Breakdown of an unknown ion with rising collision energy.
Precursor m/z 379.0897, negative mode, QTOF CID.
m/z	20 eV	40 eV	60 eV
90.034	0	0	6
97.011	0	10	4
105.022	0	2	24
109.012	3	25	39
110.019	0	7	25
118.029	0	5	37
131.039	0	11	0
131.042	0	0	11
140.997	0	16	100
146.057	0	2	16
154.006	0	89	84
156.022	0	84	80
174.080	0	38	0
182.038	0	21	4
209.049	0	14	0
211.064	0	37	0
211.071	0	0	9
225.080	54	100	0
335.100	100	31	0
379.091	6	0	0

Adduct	[M-H]-
Fragments	335.100 C17H20ClN2OS-, 225.080 C11H14ClN2O-, 211.064 C10H12ClN2O-, 209.049 C10H10ClN2O-, 182.038 C9H9ClNO-, 174.080 C10H10N2O-, 156.022 C7H7ClNO-, 154.006 C7H5ClNO-
Formula	C18H21ClN2O3S
Smiles	COc1ccc(Cl)c(N2CCN(Cc3cc(C(=O)O)sc3C)CC2)c1
Name	4-{[4-(2-chloro-5-methoxyphenyl)piperazin-1-yl]methyl}-5-methylthiophene-2-carboxylic acid
